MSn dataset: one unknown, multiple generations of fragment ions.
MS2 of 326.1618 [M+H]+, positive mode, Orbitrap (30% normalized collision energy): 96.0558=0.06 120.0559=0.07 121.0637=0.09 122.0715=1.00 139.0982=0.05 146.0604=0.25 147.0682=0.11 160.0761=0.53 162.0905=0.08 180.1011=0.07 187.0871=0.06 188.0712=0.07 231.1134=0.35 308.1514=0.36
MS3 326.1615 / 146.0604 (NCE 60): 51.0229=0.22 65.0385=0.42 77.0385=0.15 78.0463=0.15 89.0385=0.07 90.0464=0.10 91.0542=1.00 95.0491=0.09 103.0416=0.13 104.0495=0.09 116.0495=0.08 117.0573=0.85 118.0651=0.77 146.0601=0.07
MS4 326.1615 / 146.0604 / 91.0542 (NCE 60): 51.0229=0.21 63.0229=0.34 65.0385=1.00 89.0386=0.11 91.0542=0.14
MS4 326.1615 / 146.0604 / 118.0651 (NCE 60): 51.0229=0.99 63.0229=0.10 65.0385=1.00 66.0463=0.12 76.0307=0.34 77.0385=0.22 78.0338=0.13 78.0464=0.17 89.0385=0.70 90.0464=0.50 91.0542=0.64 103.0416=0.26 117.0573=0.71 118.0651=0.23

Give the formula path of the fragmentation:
C17H20N5O2+, minus C8H12N4O gives C9H8NO+, minus C2HNO gives C7H7+
C17H20N5O2+, minus C8H12N4O gives C9H8NO+, minus CO gives C8H8N+
What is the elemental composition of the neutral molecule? C17H19N5O2. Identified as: 2-[(1-methyl-1H-indol-4-yl)oxy]-N-[2-(2-pyrimidinylamino)ethyl]acetamide. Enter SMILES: Cn1ccc2c(OCC(=O)NCCNc3ncccn3)cccc21.
